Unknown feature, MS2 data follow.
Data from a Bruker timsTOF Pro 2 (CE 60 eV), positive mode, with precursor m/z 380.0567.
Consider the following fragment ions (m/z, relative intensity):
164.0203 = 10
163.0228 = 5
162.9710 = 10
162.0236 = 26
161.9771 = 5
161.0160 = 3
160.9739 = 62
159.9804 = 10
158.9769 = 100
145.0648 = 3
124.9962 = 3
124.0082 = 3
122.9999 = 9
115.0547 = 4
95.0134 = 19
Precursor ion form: [M+H]+. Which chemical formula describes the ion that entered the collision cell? C17H16Cl2N3O3+. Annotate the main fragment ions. 162.0236 C10H7Cl+; 158.9769 C7H5Cl2+; 122.9999 C7H4Cl+. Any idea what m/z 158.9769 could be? C7H5Cl2+. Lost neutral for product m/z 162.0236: C7H9ClN3O3. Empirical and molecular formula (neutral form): C17H15Cl2N3O3. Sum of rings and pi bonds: 11. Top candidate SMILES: c1(Cl)cc(CCCC(=O)NCc2noc(-c3ccco3)n2)ccc1Cl.
